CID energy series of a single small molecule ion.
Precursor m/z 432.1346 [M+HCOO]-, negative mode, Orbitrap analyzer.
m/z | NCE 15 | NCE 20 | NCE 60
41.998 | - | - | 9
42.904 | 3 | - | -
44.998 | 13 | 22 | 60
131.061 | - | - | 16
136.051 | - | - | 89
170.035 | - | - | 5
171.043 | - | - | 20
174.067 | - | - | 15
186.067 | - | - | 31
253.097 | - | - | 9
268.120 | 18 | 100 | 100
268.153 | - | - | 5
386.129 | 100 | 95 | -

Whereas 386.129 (C18H20N5O3S-) is the most intense fragment under gentle conditions, 268.120 (C14H14N5O-) prevails under harsh ones.
What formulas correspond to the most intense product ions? 386.129 C18H20N5O3S-, 268.120 C14H14N5O-, 136.051 C6H6N3O-, 131.061 C8H7N2-. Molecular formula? C18H21N5O3S. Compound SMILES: Cc1nn(C2CCS(=O)(=O)C2)c(C)c1NC(=O)c1ccc2c(c1)ncn2C.
